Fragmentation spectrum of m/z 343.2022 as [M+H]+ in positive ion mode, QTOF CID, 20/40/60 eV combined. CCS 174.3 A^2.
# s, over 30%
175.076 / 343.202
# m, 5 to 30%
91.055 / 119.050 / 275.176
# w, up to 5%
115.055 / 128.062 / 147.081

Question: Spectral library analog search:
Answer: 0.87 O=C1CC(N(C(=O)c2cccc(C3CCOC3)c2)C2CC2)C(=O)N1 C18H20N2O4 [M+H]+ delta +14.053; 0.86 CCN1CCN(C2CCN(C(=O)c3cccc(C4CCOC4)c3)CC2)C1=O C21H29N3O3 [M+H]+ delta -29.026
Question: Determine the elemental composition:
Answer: C20H26N2O3
Question: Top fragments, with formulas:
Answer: 275.176 C16H23N2O2+; 175.076 C11H11O2+; 147.081 C10H11O+; 128.062 C10H8+; 119.050 C8H7O+; 91.055 C7H7+
Question: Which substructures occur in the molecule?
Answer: amide; benzene ring
Question: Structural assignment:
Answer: C1(C(=O)N2CCCN(C(=O)c3cccc(C4CCOC4)c3)CC2)CC1
